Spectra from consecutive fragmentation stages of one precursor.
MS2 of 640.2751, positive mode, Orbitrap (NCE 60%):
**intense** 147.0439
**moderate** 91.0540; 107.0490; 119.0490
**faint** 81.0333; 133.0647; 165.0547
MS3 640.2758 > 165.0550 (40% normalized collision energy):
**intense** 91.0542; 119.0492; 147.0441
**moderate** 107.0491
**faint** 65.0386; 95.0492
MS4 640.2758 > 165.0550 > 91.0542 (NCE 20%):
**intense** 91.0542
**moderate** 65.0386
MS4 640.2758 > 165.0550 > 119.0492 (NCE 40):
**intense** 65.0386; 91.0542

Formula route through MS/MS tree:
C34H42NO11+ -(C25H33NO8)-> C9H9O3+ -(C2H2O3)-> C7H7+
C34H42NO11+ -(C25H33NO8)-> C9H9O3+ -(CH2O2)-> C8H7O+
Question: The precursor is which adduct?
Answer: [M+NH4]+
Question: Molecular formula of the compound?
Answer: C34H38O11
Question: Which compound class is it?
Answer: Linear diarylheptanoids
Question: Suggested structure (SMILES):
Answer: O=C(CCc1ccc(O)cc1)CC(CCc1ccc(O)cc1)OC1OC(COC(=O)C=Cc2ccc(O)cc2)C(O)C(O)C1O
